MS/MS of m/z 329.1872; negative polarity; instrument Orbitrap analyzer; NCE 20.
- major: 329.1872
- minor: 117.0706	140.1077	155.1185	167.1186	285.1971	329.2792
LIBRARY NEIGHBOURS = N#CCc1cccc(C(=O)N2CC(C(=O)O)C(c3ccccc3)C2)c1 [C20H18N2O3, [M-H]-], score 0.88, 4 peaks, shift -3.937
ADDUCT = [M-H]-
CANDIDATE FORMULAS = C19H26N2O3 (+0.4 ppm), C15H30F3O2P (+2.8 ppm), C16H27FN2O4 (-3.1 ppm), C17H31O4P (-4.6 ppm); 14 CHNOPSFCl formulas within 5 ppm
FORMULA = C19H26N2O3
SMILES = CC(C(=O)NC1CCCC1)N1CC(C(=O)O)C(c2ccccc2)C1
NAME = rac-(3R,4S)-1-[1-(cyclopentylcarbamoyl)ethyl]-4-phenylpyrrolidine-3-carboxylic acid
